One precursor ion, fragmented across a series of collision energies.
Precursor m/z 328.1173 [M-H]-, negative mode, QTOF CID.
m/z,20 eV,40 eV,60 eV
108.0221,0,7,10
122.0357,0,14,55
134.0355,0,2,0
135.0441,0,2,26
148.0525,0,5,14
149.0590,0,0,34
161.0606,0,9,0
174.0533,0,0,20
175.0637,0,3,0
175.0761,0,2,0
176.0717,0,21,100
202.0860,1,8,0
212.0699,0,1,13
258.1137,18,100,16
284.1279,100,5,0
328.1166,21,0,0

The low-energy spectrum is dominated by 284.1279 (C17H18NO3-), the high-energy spectrum by 176.0717 (C10H10NO2-).
1. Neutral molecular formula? C18H19NO5
2. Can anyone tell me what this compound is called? 3-{[2-(2,3-dihydro-1,4-benzodioxin-5-yl)pyrrolidin-1-yl]methyl}furan-2-carboxylic acid
3. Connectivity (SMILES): O=C(O)c1occc1CN1CCCC1c1cccc2c1OCCO2
